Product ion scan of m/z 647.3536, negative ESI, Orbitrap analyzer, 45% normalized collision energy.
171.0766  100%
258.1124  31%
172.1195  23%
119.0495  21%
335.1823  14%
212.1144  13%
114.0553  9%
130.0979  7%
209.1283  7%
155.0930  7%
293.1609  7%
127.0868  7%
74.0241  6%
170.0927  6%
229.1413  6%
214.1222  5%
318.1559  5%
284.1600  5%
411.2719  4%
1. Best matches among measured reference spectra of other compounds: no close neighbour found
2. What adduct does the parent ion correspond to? [M-H]-
3. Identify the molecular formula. C30H48N8O8
4. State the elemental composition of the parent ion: C30H47N8O8-
5. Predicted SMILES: CC(C)CC(NC(=O)C(Cc1ccc(O)cc1)NC(=O)C(N)CCCN=C(N)N)C(=O)N1CCCC1C(=O)NC(C(=O)O)C(C)O
6. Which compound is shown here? proctolin
